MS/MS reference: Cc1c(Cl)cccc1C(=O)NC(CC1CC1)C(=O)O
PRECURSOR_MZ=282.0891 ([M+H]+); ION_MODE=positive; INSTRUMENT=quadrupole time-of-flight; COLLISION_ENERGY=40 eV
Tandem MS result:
peak 89.039 I=7.2
peak 99.000 I=5.3
peak 125.016 I=100.0
peak 153.011 I=91.5
